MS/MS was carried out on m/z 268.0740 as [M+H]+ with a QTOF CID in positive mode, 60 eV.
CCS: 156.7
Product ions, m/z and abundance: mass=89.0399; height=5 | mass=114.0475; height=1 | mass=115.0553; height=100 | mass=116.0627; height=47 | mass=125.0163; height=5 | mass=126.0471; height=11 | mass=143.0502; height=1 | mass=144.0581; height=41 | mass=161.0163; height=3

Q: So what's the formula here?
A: C13H14ClNO3
Q: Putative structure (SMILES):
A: CN(CC(=O)O)C(=O)C1CC1c1ccccc1Cl
